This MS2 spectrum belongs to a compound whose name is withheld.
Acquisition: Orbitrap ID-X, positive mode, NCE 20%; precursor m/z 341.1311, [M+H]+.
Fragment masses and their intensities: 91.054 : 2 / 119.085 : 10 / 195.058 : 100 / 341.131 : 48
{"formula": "C19H20N2O2S", "smiles": "CCOc1ccc2nc(NC(=O)C(CC)c3ccccc3)sc2c1"}
